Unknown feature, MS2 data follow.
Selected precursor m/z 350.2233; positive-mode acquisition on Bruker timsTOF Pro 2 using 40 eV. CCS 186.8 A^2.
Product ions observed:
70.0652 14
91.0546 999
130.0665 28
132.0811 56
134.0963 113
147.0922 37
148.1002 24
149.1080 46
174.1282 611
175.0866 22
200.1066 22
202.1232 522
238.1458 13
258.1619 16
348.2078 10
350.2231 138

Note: [M+H]+ assumed; M = 350.2233 - 1.0073 = 349.2160 Da.
Accurate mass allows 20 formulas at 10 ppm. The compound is C22H27N3O (+1.7 ppm, 11 rings plus double bonds).
Going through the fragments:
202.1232 C13H16NO+, loss of C9H12N2
174.1282 C12H16N+, loss of C10H12N2O
149.1080 C9H13N2+, loss of C13H15NO
147.0922 C9H11N2+, loss of C13H17NO
134.0963 C9H12N+, loss of C13H16N2O
132.0811 C9H10N+, loss of C13H18N2O
91.0546 C7H7+, loss of C15H21N3O; benzyl/tropylium
Assign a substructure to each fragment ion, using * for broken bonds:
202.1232 *C(=O)C1CCCN(Cc2ccccc2)C1
174.1282 *C1CCCN(Cc2ccccc2)C1
149.1080 *N1CCCC1c1ccncc1
147.0922 *N1CCCC1c1ccncc1
Pretty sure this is O=C(C1CCCN(Cc2ccccc2)C1)N1CCCC1c1ccncc1 - formula checks out as C22H27N3O.
